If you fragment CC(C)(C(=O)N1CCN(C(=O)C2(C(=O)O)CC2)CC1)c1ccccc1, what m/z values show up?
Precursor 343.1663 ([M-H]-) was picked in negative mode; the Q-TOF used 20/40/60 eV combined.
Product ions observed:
over 30%: 299.177, 110.061
5 to 30%: 343.168, 83.050
